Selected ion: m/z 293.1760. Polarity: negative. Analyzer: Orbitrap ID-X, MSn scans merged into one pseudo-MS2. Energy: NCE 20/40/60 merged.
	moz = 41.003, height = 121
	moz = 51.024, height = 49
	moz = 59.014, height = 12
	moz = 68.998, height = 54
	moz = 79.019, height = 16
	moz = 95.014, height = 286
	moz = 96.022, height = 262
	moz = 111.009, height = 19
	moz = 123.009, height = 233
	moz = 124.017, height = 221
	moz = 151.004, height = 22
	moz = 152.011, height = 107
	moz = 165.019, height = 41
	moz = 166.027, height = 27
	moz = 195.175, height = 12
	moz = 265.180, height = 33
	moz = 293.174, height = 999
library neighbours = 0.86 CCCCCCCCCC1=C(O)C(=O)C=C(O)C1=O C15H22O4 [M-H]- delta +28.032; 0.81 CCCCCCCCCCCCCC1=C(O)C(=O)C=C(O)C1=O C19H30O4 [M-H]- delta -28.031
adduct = [M-H]-
neutral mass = 294.1831
candidate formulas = C17H26O4 (+0.6 ppm), C15H28F2OS (+1.3 ppm), C10H26N6O2S (-1.8 ppm), C8H20F2N10 (-2.6 ppm), C18H22N4 (-4.0 ppm); 8 CHNOPSFCl formulas within 5 ppm
formula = C17H26O4
